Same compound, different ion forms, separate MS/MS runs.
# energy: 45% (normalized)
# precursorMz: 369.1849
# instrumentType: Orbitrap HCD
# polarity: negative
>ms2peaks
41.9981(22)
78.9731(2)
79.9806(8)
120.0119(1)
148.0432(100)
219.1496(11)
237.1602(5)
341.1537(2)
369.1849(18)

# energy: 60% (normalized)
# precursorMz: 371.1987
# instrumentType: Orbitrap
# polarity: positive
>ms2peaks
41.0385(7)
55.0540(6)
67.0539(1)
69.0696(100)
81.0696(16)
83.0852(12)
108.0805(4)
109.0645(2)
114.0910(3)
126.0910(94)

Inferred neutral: 370.1922 from 369.1849 as [M-H]-, 370.1914 from 371.1987 as [M+H]+
Molecular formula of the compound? C18H30N2O4S. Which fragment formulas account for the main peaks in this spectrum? from the [M-H]- precursor, 237.1602 C13H21N2O2-, 219.1496 C13H19N2O-, 148.0432 C5H10NO2S-, 79.9806 H2NO2S-, 41.9981 CNO-. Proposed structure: O=C(NC1CCC(C(=O)NS(=O)(=O)CC2CCC2)CC1)C1CCCC1.
